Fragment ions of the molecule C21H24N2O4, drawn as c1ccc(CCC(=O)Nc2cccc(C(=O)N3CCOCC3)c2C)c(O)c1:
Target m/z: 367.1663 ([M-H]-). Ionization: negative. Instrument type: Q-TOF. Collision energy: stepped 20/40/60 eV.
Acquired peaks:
S above 30% of base peak: 106.066 [C7H8N-], 150.056, 219.114 [C12H15N2O2-], 367.166 [C21H23N2O4-]
M 5-30%: 119.050 [C8H7O-], 147.045 [C9H7O2-]
W below 5%: 175.088 [C10H11N2O-]
Collision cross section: 191.6
